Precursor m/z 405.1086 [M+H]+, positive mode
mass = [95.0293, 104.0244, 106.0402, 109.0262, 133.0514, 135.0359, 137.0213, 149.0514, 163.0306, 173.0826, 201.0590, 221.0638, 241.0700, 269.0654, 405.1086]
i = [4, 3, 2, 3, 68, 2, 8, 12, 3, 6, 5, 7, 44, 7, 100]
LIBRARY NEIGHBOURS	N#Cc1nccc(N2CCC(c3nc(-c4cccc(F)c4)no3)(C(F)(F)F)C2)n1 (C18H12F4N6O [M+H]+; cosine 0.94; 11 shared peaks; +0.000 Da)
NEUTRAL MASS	404.1009
CANDIDATE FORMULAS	C18H12F4N6O (+1.1 ppm), C31H13F (+3.0 ppm), C28H17FS (-5.4 ppm), C13H19ClFN8O2P (-6.9 ppm); 206 CHNOPSFCl formulas within 10 ppm
FORMULA	C18H12F4N6O
NAME	4-{3-[3-(4-fluorophenyl)-1,2,4-oxadiazol-5-yl]-3-(trifluoromethyl)pyrrolidin-1-yl}pyrimidine-2-carbonitrile
SMILES	N#Cc1nccc(N2CCC(c3nc(-c4ccc(F)cc4)no3)(C(F)(F)F)C2)n1
INSTRUMENT	Bruker timsTOF Pro 2
COLLISION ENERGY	stepped 20/40/60 eV
CCS	195.8
